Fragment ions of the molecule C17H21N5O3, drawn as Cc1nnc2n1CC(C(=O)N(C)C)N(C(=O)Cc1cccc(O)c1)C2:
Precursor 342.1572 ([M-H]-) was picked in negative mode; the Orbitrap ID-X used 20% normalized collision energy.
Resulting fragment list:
Intense [over 30%]:
208.1198 247.1085
Moderate [5 to 30%]:
137.0464 202.0505 297.0990 342.1572
Faint [up to 5%]:
133.0291 159.0448
